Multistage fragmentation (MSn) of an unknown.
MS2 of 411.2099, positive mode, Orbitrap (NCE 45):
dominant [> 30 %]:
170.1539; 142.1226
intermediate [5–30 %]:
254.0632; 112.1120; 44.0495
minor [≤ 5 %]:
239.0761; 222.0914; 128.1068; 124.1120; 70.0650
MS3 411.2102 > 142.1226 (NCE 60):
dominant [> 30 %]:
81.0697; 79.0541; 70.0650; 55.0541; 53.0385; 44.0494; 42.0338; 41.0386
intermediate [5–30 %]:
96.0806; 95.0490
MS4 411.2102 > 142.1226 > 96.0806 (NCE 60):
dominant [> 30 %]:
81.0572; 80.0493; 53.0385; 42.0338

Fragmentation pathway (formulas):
C24H31N2O2S+ -(C16H15NOS)-> C8H16NO+ -(C2H6O)-> C6H10N+
Adduct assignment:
[M+H]+
MolecularFormula:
C24H30N2O2S
Deduced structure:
CC(=O)c1ccc2c(c1)N(CCCN1CCC(CCO)CC1)c1ccccc1S2
Identify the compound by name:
Piperacetazine
